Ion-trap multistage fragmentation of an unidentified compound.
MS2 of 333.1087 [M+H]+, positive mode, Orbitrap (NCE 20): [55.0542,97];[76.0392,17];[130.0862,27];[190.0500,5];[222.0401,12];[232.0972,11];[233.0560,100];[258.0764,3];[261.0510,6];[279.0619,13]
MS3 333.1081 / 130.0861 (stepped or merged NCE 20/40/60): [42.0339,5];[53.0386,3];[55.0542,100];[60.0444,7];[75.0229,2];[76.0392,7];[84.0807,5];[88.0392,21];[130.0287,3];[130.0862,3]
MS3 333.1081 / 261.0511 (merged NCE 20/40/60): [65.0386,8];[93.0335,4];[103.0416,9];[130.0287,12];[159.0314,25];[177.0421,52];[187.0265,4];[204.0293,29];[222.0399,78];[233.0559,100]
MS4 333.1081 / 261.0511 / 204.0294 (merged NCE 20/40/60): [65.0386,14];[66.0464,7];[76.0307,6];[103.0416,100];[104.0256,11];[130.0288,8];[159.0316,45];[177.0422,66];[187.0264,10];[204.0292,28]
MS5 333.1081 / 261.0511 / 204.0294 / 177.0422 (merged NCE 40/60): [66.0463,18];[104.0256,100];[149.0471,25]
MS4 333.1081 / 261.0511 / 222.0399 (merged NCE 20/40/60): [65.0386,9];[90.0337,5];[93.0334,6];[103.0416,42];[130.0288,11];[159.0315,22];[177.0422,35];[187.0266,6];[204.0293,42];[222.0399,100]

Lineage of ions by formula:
C16H17N2O6+, minus C4H8O gives C12H9N2O5+, minus C2H3NO gives C10H6NO4+
C16H17N2O6+, minus C4H8O gives C12H9N2O5+, minus C2HN gives C10H8NO5+
1. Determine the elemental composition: C16H16N2O6
2. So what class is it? Organic acids and derivatives > Carboxylic acids and derivatives > Amino acids, peptides, and analogues
3. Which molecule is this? Desidustat
4. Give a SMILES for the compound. O=C(O)CNC(=O)c1c(O)c2ccccc2n(OCC2CC2)c1=O
